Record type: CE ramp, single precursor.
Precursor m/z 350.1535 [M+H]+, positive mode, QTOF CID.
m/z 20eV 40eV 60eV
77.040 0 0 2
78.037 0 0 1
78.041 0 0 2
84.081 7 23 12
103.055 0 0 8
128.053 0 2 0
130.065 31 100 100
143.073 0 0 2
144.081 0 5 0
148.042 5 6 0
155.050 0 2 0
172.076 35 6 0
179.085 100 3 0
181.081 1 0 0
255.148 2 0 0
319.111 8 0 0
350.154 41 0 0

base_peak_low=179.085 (C6H15N2O2S+); base_peak_high=130.065 (C9H8N+)
Formula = C17H23N3O3S
Smiles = O=S(=O)(NC)C1CCCN(C(=O)CCc2ccc3[nH]ccc3c2)C1
